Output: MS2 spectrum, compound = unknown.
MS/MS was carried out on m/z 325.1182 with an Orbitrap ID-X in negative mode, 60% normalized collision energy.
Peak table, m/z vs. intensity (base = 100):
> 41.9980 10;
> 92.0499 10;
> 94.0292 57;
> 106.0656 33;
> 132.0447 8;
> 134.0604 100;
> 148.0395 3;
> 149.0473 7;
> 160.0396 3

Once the [M-H]- adduct is accounted for, M = 325.1182 + 1.0073 = 326.1255 Da.
Accurate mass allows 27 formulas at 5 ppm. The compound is C18H18N2O4 (-3.6 ppm, 11 rings plus double bonds).
Fragment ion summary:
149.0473 C8H7NO2-, loss of C10H10NO2
148.0395 C8H6NO2-, loss of C10H11NO2
134.0604 C8H8NO-, loss of C10H9NO3
132.0447 C8H6NO-, loss of C10H11NO3
106.0656 C7H8N-, loss of C11H9NO4
94.0292 C5H4NO-, loss of C13H13NO3
92.0499 C6H6N-, loss of C12H11NO4
41.9980 CNO-, loss of C17H17NO3; cyanate
The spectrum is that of N-(4-acetylphenyl)-7-methoxy-5-oxo-1,2,3,5-tetrahydroindolizine-8-carboxamide, C18H18N2O4, SMILES COc1cc(=O)n2c(c1C(=O)Nc1ccc(C(C)=O)cc1)CCC2.
